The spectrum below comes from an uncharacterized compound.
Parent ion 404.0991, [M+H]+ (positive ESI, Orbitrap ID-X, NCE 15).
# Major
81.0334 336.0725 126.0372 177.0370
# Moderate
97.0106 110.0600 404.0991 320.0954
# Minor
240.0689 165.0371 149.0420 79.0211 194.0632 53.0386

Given [M+H]+, one obtains M = 404.0991 - 1.0073 = 403.0918 Da.
Of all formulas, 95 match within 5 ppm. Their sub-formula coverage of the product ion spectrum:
C18H15F2N5O2S +0.9 ppm, 100%
C20H21NO4S2 +1.5 ppm, 100%
C12H17N7O7S +2.0 ppm, 100%
Fragment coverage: C20H21NO4S2 equals C12H17N7O7S. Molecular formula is C20H21NO4S2 (+1.5 ppm, RDBE 11).
Breaking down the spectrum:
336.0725 C16H18NO3S2+, loss of C4H4O
320.0954 C16H18NO4S+, loss of C4H4S
177.0370 C10H9OS+, loss of C10H13NO3S
126.0372 C6H8NS+, loss of C14H14O4S
110.0600 C6H8NO+, loss of C14H14O3S2
97.0106 C5H5S+, loss of C15H17NO4S
81.0334 C5H5O+, loss of C15H17NO3S2
Formula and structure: C20H21NO4S2; CS(=O)(=O)c1ccc(CCC(=O)N(Cc2ccsc2)Cc2ccco2)cc1
